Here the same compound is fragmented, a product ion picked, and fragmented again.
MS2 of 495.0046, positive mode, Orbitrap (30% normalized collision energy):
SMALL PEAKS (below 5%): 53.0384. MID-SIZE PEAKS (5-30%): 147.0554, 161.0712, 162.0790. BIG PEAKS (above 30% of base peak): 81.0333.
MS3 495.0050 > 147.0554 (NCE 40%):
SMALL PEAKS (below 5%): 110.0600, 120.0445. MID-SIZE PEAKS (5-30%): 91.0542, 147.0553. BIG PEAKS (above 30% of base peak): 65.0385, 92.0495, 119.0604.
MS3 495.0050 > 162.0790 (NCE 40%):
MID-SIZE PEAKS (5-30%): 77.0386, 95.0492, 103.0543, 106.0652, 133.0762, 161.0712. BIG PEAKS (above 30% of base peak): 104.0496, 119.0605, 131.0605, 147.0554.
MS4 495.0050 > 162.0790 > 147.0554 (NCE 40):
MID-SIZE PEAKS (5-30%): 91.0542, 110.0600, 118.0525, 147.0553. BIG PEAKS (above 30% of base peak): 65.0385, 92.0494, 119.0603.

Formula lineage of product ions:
C20H20BrN2O4S2+ -(C12H13BrO3S2)-> C8H7N2O+
C20H20BrN2O4S2+ -(C11H10BrO3S2)-> C9H10N2O+ -(CH3)-> C8H7N2O+
Adduct: [M+H]+. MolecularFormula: C20H19BrN2O4S2. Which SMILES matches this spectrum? COc1ccc(C=NNS(=O)(=O)c2ccc(Br)cc2)cc1CSCc1ccco1.
